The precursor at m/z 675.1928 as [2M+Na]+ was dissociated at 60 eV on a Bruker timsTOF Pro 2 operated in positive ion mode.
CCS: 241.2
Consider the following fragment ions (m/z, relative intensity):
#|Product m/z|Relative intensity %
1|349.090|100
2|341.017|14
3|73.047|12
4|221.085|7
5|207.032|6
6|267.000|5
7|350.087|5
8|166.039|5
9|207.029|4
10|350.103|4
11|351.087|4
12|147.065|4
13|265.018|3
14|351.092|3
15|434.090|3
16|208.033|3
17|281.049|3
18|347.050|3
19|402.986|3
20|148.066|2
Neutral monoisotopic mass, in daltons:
326.1013
Which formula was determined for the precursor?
C28H32F4N8NaO2S2+
Main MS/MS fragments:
349.090 C14H16F2N4NaOS+
Candidate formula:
C14H16F2N4OS
Which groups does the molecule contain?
amide; thioether; benzene ring; aryl fluoride
Structure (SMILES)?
CC(C)n1cnnc1SCCC(=O)Nc1cc(F)cc(F)c1
